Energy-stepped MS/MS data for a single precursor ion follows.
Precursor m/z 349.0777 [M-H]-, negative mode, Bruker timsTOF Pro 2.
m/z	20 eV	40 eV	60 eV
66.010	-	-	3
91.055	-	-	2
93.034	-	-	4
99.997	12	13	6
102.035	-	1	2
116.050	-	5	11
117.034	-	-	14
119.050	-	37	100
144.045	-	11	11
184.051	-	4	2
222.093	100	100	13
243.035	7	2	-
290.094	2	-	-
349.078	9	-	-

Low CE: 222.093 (C15H12NO-) most intense. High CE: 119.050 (C8H7O-) most intense.
Note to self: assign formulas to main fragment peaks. 222.093 C15H12NO-; 144.045 C9H6NO-; 119.050 C8H7O-; 117.034 C8H5O-; 116.050 C8H6N-; 99.997 C2H2N3S-
Composition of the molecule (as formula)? C18H14N4O2S
Compound: 1-[(1-benzofuran-2-yl)(phenyl)methyl]-3-(1,3,4-thiadiazol-2-yl)urea
Write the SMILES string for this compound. O=C(Nc1nncs1)NC(c1ccccc1)c1cc2ccccc2o1
